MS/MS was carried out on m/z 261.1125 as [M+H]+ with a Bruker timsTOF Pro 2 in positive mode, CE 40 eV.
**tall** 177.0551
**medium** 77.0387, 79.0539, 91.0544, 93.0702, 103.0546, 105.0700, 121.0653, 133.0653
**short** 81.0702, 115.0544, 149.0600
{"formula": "C15H16O4", "smiles": "c12cc(OCC3CCCO3)ccc1c(C)cc(=O)o2"}
